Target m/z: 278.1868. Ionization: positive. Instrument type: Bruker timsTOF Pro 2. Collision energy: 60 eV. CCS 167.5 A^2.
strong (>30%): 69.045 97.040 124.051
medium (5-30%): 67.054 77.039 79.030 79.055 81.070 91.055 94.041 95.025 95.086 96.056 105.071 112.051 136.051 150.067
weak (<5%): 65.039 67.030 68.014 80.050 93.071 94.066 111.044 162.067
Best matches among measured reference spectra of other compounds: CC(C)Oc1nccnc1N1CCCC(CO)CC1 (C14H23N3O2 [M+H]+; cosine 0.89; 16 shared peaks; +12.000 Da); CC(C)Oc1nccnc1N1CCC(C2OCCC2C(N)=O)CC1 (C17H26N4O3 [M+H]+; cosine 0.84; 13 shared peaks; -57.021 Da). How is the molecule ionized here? [M+H]+. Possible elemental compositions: C8H23N9S (-0.7 ppm), C15H23N3O2 (+1.8 ppm), C14H28ClNO2 (-4.8 ppm); 7 CHNOPSFCl formulas within 10 ppm. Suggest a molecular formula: C15H23N3O2. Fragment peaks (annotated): 124.051 C5H6N3O+; 97.040 C4H5N2O+; 69.045 C3H5N2+. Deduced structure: CCCOc1nccnc1N1CC2CCC(O)CC2C1. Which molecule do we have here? rac-(3aR,5R,7aS)-2-(3-propoxypyrazin-2-yl)-octahydro-1H-isoindol-5-ol.
